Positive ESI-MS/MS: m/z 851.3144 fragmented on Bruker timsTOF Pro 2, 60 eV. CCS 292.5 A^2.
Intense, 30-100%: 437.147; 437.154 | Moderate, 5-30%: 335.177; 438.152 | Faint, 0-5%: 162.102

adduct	[2M+Na]+
formula	C22H26N2O4S
precursor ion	C44H52N4NaO8S2+
